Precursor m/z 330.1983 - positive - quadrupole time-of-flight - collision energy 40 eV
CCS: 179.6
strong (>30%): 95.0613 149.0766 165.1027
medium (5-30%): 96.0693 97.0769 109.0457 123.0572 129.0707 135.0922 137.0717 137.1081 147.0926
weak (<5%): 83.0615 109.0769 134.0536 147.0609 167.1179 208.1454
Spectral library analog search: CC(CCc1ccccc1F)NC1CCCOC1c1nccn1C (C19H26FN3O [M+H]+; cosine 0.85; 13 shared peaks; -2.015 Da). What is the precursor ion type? [M+H]+. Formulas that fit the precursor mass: C10H27N5O7 (-0.1 ppm), C19H24FN3O (+2.1 ppm), C11H28FN5O3S (+4.1 ppm), C11H23N9O3 (-4.1 ppm), C15H30ClF2NO2 (-7.0 ppm); 24 CHNOPSFCl formulas within 10 ppm. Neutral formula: C19H24FN3O. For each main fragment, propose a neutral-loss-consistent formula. 165.1027 C9H13N2O+; 149.0766 C10H10F+; 137.0717 C7H9N2O+; 109.0457 C7H6F+; 96.0693 C5H8N2+. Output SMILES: Cn1ccnc1C1OCCCC1NC1CC(c2ccc(F)cc2)C1. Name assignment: (2S,3S)-N-[3-(4-fluorophenyl)cyclobutyl]-2-(1-methyl-1H-imidazol-2-yl)oxan-3-amine.
